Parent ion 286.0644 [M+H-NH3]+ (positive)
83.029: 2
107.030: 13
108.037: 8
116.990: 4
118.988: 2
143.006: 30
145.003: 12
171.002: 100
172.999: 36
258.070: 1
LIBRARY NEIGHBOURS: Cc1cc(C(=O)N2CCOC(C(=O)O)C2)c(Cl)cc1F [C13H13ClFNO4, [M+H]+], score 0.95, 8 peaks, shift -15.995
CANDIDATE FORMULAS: C13H16ClFN2O3 (+1.1 ppm), C14H11FN4O3 (+7.1 ppm), C11H15ClF4N2O (+9.2 ppm), C10H15F4N2O2P (+9.8 ppm); 52 CHNOPSFCl formulas within 10 ppm
FORMULA: C13H16ClFN2O3
SMILES: COCCN(CC(N)=O)C(=O)c1cc(C)c(F)cc1Cl
INSTRUMENT: Bruker timsTOF Pro 2
COLLISION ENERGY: stepped 20/40/60 eV
CCS: 157.7
